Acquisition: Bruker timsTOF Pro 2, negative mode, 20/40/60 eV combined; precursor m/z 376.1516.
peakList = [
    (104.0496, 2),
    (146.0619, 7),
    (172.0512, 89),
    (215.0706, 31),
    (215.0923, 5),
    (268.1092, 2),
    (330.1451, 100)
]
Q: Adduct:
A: [M+HCOO]-
Q: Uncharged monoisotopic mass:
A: 331.1532
Q: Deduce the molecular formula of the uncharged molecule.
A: C17H21N3O4
Q: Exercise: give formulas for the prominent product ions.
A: 330.1451 C17H20N3O4-; 172.0512 C9H6N3O-; 146.0619 C9H8NO-
Q: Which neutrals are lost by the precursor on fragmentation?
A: CH2O2 (formic acid from the adduct) to 330.1451
Q: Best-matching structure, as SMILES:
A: COC1(c2noc(-c3ccc(CNC(C)=O)cc3)n2)CCOCC1
Q: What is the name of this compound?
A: N-({4-[3-(4-methoxyoxan-4-yl)-1,2,4-oxadiazol-5-yl]phenyl}methyl)acetamide
